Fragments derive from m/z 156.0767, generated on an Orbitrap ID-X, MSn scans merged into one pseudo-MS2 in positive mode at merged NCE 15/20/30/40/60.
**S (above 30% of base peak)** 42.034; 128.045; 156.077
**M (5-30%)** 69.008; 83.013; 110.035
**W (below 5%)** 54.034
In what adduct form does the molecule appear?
[M+H]+
Formula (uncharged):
C6H9N3O2
Q: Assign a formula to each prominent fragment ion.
128.045 C4H6N3O2+, 110.035 C4H4N3O+
Tentative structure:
O=C(O)c1c(C)nnn1CC
